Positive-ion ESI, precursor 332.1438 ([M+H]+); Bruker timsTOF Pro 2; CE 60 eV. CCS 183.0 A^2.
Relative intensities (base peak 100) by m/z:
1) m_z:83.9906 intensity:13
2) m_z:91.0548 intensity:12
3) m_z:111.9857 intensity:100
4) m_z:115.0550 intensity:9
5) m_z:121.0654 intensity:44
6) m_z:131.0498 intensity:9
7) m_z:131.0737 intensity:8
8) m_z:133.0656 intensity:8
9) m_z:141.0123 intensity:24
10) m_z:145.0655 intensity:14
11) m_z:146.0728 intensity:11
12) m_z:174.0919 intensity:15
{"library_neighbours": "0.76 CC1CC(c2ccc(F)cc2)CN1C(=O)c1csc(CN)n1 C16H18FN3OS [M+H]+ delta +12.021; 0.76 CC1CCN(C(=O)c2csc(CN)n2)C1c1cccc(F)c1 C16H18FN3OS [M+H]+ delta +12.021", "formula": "C17H21N3O2S", "name": "1-{4-[4-(4-methoxyphenyl)-2-methylpyrrolidine-1-carbonyl]-1,3-thiazol-2-yl}methanamine", "smiles": "COc1ccc(C2CC(C)N(C(=O)c3csc(CN)n3)C2)cc1"}
